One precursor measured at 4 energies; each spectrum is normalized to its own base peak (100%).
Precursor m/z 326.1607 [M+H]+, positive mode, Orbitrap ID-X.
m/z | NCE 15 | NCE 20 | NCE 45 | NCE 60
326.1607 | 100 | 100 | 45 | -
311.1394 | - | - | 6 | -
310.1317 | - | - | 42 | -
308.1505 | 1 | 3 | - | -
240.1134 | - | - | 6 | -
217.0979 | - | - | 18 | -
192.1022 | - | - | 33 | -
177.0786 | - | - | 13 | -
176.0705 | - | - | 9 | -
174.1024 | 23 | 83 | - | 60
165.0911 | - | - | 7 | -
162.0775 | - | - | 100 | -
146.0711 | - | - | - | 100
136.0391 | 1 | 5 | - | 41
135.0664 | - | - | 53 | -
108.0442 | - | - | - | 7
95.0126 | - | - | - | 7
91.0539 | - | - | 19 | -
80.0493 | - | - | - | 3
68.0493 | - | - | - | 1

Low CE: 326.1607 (C17H20N5O2+) most intense. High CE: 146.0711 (C8H8N3+) most intense.
FRAGMENTS	310.1317 C16H16N5O2+, 174.1024 C10H12N3+, 146.0711 C8H8N3+, 136.0391 C7H6NO2+
FORMULA	C17H19N5O2
SMILES	c1ccnc2c1nc(CCNC(=O)c1ccc(OC)nc1)n2CC
